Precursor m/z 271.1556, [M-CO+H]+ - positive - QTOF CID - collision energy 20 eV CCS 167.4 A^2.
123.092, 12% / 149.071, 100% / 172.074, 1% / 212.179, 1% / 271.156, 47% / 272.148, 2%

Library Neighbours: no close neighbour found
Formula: C16H18N4O2
Fragments: 149.071 C8H9N2O+, 123.092 C7H11N2+
Name: (4R,5S)-1-cyclopropyl-4-{[(1,2-oxazol-3-yl)methyl]amino}-5-(pyridin-3-yl)pyrrolidin-2-one
Smiles: O=C1CC(NCc2ccon2)C(c2cccnc2)N1C1CC1
